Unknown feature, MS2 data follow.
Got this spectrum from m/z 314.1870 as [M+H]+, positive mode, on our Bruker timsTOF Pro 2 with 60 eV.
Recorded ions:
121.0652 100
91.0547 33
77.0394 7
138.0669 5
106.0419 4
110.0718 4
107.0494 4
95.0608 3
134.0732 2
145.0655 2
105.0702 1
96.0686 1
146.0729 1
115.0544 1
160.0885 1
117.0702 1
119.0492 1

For [M+H]+ the neutral molecule weighs 314.1870 - 1.0073 = 313.1797.
Taking C18H23N3O2 from the 25 candidates at 10 ppm (+2.2 ppm error, RDBE 9).
Formulas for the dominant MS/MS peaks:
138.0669 C6H8N3O+, loss of C12H16O
121.0652 C8H9O+, loss of C10H15N3O
106.0419 C5H4N3+, loss of C13H20O2
91.0547 C7H7+, loss of C11H17N3O2
77.0394 C6H5+, loss of C12H19N3O2; phenyl
What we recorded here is N-(1,5-dimethyl-1H-pyrazol-4-yl)-1-(3-methoxyphenyl)cyclopentane-1-carboxamide, with formula C18H23N3O2 and SMILES COc1cccc(C2(C(=O)Nc3cnn(C)c3C)CCCC2)c1.
